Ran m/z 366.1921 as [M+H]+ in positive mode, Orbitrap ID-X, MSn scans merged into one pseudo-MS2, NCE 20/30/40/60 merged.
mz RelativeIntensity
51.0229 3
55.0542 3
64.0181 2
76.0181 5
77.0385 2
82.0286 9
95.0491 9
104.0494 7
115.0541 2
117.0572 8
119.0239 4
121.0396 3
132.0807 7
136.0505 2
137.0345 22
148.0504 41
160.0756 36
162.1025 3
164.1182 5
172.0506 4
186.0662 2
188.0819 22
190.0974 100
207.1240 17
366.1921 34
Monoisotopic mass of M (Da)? 365.1852. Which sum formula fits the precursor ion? C20H24N5O2+. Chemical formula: C20H23N5O2. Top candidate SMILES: O=C(Nc1ccc(N2CCCC2)nc1)NC1CC(=O)N(c2ccccc2)C1.
